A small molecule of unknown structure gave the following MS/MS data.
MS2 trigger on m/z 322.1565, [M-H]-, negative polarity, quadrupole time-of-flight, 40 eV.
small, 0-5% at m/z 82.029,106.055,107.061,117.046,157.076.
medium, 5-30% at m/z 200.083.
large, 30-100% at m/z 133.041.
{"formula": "C19H21N3O2", "smiles": "Cc1ccccc1CNc1ccccc1NC(=O)C1CCC(=O)N1"}
